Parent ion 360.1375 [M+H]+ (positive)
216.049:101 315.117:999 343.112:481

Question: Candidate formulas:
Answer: C18H21N3O3S (-0.4 ppm), C9H23FN7O3PS (-0.7 ppm), C15H20ClF2N5O (-6.2 ppm), C10H22FN5O6S (+7.6 ppm), C13H27ClFN3OS2 (+9.5 ppm); 79 CHNOPSFCl formulas within 10 ppm
Question: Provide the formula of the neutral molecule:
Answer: C18H21N3O3S
Question: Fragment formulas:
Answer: 343.112 C18H19N2O3S+, 315.117 C17H19N2O2S+, 216.049 C12H10NOS+
Question: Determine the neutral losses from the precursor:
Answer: H3N (ammonia) to 343.112, CH3NO (formamide (or NH3 + CO)) to 315.117
Question: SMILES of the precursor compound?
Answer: Cc1ccc(Cc2nc(C(=O)N3CCOC(C)C3C(N)=O)cs2)cc1
Question: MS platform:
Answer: Bruker timsTOF Pro 2
Question: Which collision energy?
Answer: 20 eV
Question: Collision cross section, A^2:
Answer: 182.4
